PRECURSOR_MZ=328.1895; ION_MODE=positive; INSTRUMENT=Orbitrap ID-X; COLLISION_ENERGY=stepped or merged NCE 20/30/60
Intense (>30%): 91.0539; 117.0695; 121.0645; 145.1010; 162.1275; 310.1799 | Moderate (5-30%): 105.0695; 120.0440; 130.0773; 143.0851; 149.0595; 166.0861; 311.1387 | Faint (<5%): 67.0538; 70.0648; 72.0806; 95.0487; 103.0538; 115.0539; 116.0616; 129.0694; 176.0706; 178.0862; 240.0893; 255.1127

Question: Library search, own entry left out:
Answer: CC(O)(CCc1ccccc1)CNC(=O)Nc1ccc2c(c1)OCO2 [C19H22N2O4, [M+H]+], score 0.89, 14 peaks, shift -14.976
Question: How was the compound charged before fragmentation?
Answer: [M+H]+
Question: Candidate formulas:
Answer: C15H26ClN5O (-1.1 ppm), C14H30ClNO5 (+3.0 ppm), C18H27F2NS (-3.1 ppm), C20H25NO3 (-3.7 ppm), C12H27ClFN5O2 (-4.6 ppm); 15 CHNOPSFCl formulas within 5 ppm
Question: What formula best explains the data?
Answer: C20H25NO3
Question: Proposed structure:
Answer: COc1cccc(CC(=O)NCC(C)(O)CCc2ccccc2)c1
